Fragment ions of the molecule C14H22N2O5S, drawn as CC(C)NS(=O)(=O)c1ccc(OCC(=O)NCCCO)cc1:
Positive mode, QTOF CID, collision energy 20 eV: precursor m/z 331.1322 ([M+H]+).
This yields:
88.0749 [5] [C4H10NO+] 99.0677 [14] [C5H9NO+] 116.0716 [5] [C5H10NO2+] 244.0282 [12] 254.0480 [7] [C11H12NO4S+] 271.0765 [25] [C11H15N2O4S+] 272.0593 [100] [C11H14NO5S+] 313.1215 [85] [C14H21N2O4S+]
